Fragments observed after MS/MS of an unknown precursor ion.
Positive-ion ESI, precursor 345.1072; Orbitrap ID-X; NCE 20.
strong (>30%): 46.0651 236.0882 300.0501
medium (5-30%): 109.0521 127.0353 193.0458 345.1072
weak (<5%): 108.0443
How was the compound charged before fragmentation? [M+H]+
What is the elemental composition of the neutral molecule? C15H18F2N2O3S
Compound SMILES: O=S(=O)(Cc1cc(F)ccc1F)NCC(c1ccco1)N(C)C
